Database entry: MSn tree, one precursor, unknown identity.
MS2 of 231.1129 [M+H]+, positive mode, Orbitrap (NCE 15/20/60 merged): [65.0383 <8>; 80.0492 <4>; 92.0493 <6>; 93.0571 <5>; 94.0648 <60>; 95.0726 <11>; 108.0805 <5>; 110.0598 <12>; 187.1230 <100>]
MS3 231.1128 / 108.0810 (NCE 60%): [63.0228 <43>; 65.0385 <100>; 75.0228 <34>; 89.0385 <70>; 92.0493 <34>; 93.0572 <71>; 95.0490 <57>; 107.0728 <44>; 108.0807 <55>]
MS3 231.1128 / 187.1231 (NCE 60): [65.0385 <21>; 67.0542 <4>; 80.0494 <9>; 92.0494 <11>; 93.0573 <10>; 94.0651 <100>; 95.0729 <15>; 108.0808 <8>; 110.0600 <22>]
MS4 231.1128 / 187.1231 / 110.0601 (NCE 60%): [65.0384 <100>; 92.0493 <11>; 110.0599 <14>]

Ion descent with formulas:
C13H15N2O2+, minus C6H5NO2 gives C7H10N+
C13H15N2O2+, minus CO2 gives C12H15N2+
Question: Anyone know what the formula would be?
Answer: C13H14N2O2
Question: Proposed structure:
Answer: Cc1cc(C(=O)O)c(C)n1Cc1ccccn1
Question: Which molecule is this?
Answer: 2,5-dimethyl-1-(pyridin-2-ylmethyl)-1H-pyrrole-3-carboxylic acid
